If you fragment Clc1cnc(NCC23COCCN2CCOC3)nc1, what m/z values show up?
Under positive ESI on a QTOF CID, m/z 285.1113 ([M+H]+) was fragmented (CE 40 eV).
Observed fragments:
70.0660 -> 0.053 (C4H8N+)
96.0813 -> 0.024 (C6H10N+)
99.0449 -> 0.029 (C5H7O2+)
100.0764 -> 0.652 (C5H10NO+)
112.0765 -> 0.043 (C6H10NO+)
126.0919 -> 0.040 (C7H12NO+)
128.1077 -> 0.032 (C7H14NO+)
142.0873 -> 0.034 (C7H12NO2+)
156.1028 -> 1.000 (C8H14NO2+)
CCS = 159.6
